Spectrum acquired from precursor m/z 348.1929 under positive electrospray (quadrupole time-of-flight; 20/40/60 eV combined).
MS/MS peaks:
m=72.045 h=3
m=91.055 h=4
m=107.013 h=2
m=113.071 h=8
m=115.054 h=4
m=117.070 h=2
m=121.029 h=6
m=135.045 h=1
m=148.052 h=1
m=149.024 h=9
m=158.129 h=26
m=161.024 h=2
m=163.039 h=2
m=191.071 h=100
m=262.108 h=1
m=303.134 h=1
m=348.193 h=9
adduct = [M+H]+
formula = C18H25N3O4
smiles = CN(C)C(=O)N1CCN(C(=O)c2ccc3c(c2O)OC(C)(C)C3)CC1
